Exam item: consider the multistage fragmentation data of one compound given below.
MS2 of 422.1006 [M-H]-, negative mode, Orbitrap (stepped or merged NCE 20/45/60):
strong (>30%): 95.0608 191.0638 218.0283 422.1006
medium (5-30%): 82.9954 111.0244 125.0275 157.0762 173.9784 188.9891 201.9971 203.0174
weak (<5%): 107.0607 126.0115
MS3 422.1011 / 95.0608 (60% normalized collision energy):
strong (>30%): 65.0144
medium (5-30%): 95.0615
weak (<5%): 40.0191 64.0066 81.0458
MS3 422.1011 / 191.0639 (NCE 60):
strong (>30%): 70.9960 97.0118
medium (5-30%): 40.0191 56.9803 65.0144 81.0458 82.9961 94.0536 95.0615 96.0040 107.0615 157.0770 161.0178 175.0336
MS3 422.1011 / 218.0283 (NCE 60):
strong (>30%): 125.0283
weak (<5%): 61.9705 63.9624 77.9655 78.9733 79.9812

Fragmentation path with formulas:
C19H21FN3O3S2-, minus C14H14FNO3S2 gives C5H7N2-
C19H21FN3O3S2-, minus C9H10FNO3S gives C10H11N2S-
{"formula": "C19H22FN3O3S2", "smiles": "CCOc1ccc(S(=O)(=O)NCC(c2ccsc2)n2nc(C)cc2C)cc1F"}
